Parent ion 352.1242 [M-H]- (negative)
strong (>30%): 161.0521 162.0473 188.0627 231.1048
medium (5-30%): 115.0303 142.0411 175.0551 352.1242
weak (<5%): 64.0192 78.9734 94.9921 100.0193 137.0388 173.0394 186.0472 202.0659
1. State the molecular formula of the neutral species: C15H20FN5O2S
2. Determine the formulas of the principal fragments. 231.1048 C12H12FN4-, 188.0627 C10H7FN3-, 162.0473 C8H5FN3-, 161.0521 C9H6FN2-, 142.0411 C8H4N3-
3. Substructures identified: sulfonamide, benzene ring, piperazine, pyrimidine, aryl fluoride
4. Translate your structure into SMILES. CC(C)NS(=O)(=O)N1CCN(c2ncnc3c(F)cccc23)CC1
5. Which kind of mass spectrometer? Orbitrap ID-X, MSn scans merged into one pseudo-MS2
6. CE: NCE 20/30/40/60 merged
